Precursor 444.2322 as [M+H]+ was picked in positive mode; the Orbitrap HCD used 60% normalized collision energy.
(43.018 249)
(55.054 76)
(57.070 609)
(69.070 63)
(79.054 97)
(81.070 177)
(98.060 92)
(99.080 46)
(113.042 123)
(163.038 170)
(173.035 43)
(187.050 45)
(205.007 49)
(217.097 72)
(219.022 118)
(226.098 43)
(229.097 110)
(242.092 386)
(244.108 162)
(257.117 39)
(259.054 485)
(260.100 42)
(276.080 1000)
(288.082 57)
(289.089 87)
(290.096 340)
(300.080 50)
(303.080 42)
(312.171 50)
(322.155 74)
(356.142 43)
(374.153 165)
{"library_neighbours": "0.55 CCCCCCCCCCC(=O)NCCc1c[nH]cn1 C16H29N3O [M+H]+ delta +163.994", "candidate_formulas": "C32H29NO (0.0 ppm), C18H39Cl2N5OS (-0.7 ppm), C24H33N3O3S (+1.5 ppm), C22H38NO4PS (-2.2 ppm); 60 CHNOPSFCl formulas within 5 ppm", "formula": "C24H33N3O3S", "fragments": "290.096 C14H16N3O2S+; 276.080 C13H14N3O2S+; 259.054 C13H11N2O2S+; 242.092 C13H12N3O2+; 57.070 C4H9+", "diagnostic_ions": "57.070 = butyl cation", "smiles": "CCCCCn1c(SCC(=O)C(C)(C)C)nc2cc(C(=O)N3CCCC3)ccc2c1=O"}
